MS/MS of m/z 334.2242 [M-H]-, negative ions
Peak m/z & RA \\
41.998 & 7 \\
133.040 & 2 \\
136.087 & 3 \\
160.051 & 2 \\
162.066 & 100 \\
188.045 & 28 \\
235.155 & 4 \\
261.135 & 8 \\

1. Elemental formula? C17H29N5O2
2. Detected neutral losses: C4H11N (diethylamine) to 261.135
3. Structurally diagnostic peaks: 41.998 = cyanate
4. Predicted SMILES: CCN(CC)C(=O)Nc1cc(NC(=O)N(CC)CC)c(C)nc1C
5. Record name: N'-(5-{[(diethylamino)carbonyl]amino}-2,6-dimethyl-3-pyridinyl)-N,N-diethylurea
6. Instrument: Orbitrap ID-X
7. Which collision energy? NCE 60
